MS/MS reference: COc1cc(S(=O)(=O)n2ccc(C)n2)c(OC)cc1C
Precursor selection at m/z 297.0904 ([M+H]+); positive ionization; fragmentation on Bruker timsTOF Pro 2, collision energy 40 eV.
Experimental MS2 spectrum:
BIG PEAKS, >30%: m/z 91.0546 [C7H7+] / 139.0758 [C8H11O2+]
MID-SIZE PEAKS, 5-30%: m/z 77.0392 [C6H5+] / 106.0417 [C7H6O+] / 108.0576 [C7H8O+] / 121.0654 [C8H9O+] / 123.0809 [C8H11O+] / 136.0523 [C8H8O2+]
Ion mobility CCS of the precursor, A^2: 161.9
